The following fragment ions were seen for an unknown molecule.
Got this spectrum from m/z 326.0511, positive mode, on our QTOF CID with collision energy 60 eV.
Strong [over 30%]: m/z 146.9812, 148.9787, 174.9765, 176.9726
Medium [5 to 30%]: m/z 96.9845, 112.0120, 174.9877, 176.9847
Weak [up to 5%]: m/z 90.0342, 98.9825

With [M+H]+ as the ion type, we get M = 326.0511 - 1.0073 = 325.0438.
Formula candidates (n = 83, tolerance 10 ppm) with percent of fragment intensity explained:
C9H8ClN9O3 -0.1 ppm, 100%
C11H13F2NO6S +2.0 ppm, 99%
C14H10ClF2N3O2 +2.7 ppm, 100%
C13H10F2N3O3P +3.2 ppm, 100%
C11H16FNO5S2 -4.8 ppm, 96%
The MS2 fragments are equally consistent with C14H10ClF2N3O2 and with C9H8ClN9O3; C14H10ClF2N3O2 is the formula (+2.7 ppm, RDBE 10).
Can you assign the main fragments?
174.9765 C7H2ClF2O+, loss of C7H9N3O
146.9812 C6H2ClF2+, loss of C8H9N3O2
112.0120 C6H2F2+, loss of C8H9ClN3O2
Output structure NC(=O)Nc1cccc(NC(=O)c2cc(F)c(F)cc2Cl)c1, formula C14H10ClF2N3O2.
